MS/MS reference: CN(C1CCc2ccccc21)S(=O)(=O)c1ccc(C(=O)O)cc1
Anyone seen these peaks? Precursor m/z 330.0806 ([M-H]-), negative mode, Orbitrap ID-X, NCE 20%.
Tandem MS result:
# M/Z	relative abundance	annotation
141.001	100	C6H5O2S-
170.028	23	C7H8NO2S-
286.090	10	C16H16NO2S-
330.080	47	C17H16NO4S-
